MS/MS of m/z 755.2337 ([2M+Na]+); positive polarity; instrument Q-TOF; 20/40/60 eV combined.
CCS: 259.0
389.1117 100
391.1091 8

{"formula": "C18H20F2N2O2S"}
